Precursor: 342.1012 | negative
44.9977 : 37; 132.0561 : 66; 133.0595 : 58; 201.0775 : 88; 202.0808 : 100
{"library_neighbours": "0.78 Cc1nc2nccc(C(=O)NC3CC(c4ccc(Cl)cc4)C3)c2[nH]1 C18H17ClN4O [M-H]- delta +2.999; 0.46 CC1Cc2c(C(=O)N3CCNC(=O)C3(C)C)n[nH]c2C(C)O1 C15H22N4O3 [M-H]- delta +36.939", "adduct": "[M+HCOO]-", "formula": "C14H19NO4S", "smiles": "COc1ccc(C)cc1S(=O)(=O)N1CC(O)(C2CC2)C1", "instrument": "Orbitrap ID-X", "collision_energy": "NCE 45%"}
